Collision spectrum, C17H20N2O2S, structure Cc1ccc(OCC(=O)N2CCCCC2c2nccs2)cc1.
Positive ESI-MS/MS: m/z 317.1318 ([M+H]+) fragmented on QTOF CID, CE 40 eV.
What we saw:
84.0814|22 (C5H10N+)
86.0063|11 (C3H4NS+)
91.0546|65 (C7H7+)
93.0704|40 (C7H9+)
121.0651|100 (C8H9O+)
124.0223|8 (C6H6NS+)
138.0376|10 (C7H8NS+)
150.0374|8 (C8H8NS+)
152.0533|34 (C8H10NS+)
190.1228|7 (C12H16NO+)
204.1385|16 (C13H18NO+)
